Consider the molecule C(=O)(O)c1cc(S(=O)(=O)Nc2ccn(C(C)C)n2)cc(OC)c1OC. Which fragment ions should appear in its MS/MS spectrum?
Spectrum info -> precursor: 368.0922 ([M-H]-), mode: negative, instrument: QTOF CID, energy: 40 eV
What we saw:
81.034/3 107.050/10 [C7H7O-] 123.045/2 [C7H7O2-] 124.088/12 [C6H10N3-]
141.003/3 168.995/2 [C7H5O3S-] 171.012/100 [C7H7O3S-] 172.052/8
187.075/27 188.050/2 200.082/3 237.021/4
250.029/9 [C10H8N3O3S-] 251.037/13 252.044/32 [C10H10N3O3S-] 264.044/18 [C11H10N3O3S-]
279.068/8 294.092/13 [C13H16N3O3S-]
